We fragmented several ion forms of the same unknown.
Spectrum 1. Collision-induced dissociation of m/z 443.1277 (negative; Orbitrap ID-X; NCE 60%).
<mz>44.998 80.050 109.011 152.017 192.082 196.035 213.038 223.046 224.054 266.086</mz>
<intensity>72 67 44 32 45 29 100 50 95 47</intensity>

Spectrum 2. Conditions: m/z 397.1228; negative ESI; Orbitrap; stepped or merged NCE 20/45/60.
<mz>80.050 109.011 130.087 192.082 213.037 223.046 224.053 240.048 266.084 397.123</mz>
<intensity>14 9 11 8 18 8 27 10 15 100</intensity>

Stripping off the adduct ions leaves 398.1295 from 443.1277 as [M+HCOO]-, 398.1301 from 397.1228 as [M-H]-.
{"formula": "C21H22N2O4S", "fragments": "from the [M+HCOO]- precursor, 224.054 C14H10NS-; 223.046 C14H9NS-; 192.082 C14H10N-; 152.017 C7H6NOS-; 80.050 C5H6N-", "smiles": "O=C(C(c1ccccc1)n1sc2ccccc2c1=O)N1CC(CO)C(CO)C1"}
